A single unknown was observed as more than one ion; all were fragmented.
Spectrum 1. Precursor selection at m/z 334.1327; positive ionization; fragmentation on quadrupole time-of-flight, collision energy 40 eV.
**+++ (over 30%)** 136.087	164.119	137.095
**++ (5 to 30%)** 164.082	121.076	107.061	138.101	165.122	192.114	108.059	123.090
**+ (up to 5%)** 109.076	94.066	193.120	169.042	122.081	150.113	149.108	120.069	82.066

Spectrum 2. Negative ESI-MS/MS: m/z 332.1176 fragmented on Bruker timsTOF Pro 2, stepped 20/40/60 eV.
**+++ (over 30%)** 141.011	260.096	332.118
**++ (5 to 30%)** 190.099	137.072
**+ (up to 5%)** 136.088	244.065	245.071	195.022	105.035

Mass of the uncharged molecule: 333.1254 from 334.1327 as [M+H]+; 333.1249 from 332.1176 as [M-H]-.
What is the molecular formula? C17H20ClN3O2. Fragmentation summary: from the [M+H]+ precursor, 137.095 C9H13O+; 123.090 C7H11N2+; 121.076 C7H9N2+; 109.076 C6H9N2+; 107.061 C6H7N2+. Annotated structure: Cc1cc(OC(C)C(=O)Nc2c3c(nn2C)CCC3)ccc1Cl.
